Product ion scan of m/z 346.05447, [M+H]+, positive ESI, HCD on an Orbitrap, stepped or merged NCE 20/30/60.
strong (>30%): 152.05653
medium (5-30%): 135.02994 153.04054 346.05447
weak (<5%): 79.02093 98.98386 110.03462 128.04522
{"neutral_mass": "345.0474", "candidate_formulas": "C10H12N5O7P (-0.7 ppm), C10H16ClNO10 (+2.7 ppm), C10H9F6N5S (-3.2 ppm); 54 CHNOPSFCl formulas within 5 ppm", "formula": "C10H12N5O7P", "fragments": "153.04054 C5H5N4O2+; 152.05653 C5H6N5O+; 135.02994 C5H3N4O+; 110.03462 C4H4N3O+", "smiles": "NC1=NC(=O)C2N=CN(C3OC4COP(=O)(O)OC4C3O)C2=N1"}
